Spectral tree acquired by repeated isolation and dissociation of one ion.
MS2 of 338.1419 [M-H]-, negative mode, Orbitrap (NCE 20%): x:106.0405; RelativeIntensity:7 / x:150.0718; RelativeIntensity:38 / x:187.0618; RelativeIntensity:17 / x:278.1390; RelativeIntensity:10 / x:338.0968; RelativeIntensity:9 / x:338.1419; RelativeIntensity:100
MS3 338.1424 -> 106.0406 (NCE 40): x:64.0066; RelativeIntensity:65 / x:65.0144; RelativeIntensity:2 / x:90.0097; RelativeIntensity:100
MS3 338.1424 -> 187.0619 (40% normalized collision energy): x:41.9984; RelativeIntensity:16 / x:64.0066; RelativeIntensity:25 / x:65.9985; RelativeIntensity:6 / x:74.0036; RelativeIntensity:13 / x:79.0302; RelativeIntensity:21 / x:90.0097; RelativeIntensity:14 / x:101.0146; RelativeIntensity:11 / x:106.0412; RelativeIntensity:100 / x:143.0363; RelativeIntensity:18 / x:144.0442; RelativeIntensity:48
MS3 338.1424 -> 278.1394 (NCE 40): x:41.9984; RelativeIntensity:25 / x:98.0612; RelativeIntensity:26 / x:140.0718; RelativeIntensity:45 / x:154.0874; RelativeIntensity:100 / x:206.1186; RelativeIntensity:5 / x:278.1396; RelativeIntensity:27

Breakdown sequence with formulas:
C18H17FN5O- -(C13H13FN2O)-> C5H4N3-
C18H17FN5O- -(C9H10FN)-> C9H7N4O-
C18H17FN5O- -(C2HFO)-> C16H16N5-
What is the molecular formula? C18H18FN5O. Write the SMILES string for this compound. c1c(C(=O)Nc2ccc(F)c(C3CC3)c2)c(-c2cnn(C)c2)nn1C.
